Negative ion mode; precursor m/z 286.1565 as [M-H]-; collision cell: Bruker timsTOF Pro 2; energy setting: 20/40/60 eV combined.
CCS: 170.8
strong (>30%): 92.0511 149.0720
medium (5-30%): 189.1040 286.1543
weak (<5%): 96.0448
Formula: C16H21N3O2
Smiles: c1ccc(NC(=O)CNC(CC)c2c(C)noc2C)cc1
